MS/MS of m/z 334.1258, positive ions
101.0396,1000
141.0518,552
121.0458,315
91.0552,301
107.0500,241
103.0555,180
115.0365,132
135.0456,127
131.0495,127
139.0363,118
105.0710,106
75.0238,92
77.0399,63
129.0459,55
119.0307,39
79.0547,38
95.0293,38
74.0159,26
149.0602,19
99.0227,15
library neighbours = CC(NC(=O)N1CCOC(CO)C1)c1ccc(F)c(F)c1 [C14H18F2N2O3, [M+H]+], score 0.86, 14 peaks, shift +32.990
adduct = [M+H]+
candidate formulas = C11H17F2N7OS (+0.6 ppm), C18H17F2NO3 (+2.6 ppm), C12H19N3O8 (+3.9 ppm), C8H21F2N7OS2 (-9.6 ppm), C16H16F5NO (+10.0 ppm); 62 CHNOPSFCl formulas within 10 ppm
formula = C18H17F2NO3
smiles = CC(NC(=O)CCc1ccc(C(=O)O)cc1)c1ccc(F)c(F)c1
name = 4-(2-{[1-(3,4-difluorophenyl)ethyl]carbamoyl}ethyl)benzoic acid
instrument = Bruker timsTOF Pro 2
collision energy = 60 eV
